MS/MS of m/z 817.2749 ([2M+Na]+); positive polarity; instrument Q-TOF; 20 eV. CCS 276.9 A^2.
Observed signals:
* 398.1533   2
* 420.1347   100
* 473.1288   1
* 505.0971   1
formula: C21H20FN3O4
